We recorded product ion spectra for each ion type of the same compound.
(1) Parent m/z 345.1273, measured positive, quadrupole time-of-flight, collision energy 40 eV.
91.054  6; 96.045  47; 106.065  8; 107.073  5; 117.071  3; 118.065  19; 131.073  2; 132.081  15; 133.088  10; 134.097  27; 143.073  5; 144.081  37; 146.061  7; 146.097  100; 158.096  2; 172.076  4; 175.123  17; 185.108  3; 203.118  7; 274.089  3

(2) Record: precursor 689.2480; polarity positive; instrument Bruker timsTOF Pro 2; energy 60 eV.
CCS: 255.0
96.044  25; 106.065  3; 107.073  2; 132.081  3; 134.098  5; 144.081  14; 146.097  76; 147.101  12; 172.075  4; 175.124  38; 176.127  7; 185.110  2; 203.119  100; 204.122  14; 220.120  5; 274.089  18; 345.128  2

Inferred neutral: 344.1200 from 345.1273 as [M+H]+, 344.1204 from 689.2480 as [2M+H]+
1. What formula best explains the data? C18H20N2O3S
2. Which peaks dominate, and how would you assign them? from the [M+H]+ precursor, 146.097 C10H12N+; 144.081 C10H10N+; 134.097 C9H12N+; 118.065 C8H8N+; 96.045 C5H6NO+
3. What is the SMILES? CN1CCC(Nc2cccc(CS(=O)(=O)c3ccccc3)c2)C1=O
